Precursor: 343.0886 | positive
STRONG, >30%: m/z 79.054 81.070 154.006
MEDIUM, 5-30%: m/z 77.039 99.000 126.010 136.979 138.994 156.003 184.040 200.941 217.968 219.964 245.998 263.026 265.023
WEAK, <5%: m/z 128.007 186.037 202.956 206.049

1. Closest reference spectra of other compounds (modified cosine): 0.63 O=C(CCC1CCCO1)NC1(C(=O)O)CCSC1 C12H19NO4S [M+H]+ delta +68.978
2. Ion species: [M+H]+
3. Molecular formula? C15H19ClN2O3S
4. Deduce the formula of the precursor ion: C15H20ClN2O3S+
5. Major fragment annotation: 154.006 C7H5ClNO+, 81.070 C6H9+, 79.054 C6H7+
6. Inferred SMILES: CN(C)S(=O)(=O)c1cc(C(=O)NC2(C)CC=CC2)ccc1Cl
7. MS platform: Bruker timsTOF Pro 2
8. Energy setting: 40 eV
9. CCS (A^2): 179.9
